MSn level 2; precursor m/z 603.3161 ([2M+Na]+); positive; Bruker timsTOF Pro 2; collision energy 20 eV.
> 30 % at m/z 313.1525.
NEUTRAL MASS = 290.1630
FORMULA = C16H22N2O3
FRAGMENTS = 313.1525 C16H22N2NaO3+
